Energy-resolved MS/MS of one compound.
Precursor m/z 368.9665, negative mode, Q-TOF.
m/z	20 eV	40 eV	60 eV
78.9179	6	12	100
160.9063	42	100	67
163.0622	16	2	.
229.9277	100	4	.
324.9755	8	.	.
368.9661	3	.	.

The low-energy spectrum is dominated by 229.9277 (C7H5BrNOS-), the high-energy spectrum by 78.9179 (Br-).
ADDUCT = [M-H]-
FRAGMENTS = 229.9277 C7H5BrNOS-, 163.0622 C7H7N4O-, 160.9063 C4H2BrS-, 78.9179 Br-
FORMULA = C12H11BrN4O3S
SMILES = Cc1nnc2n1CC(C(=O)O)N(C(=O)c1sccc1Br)C2
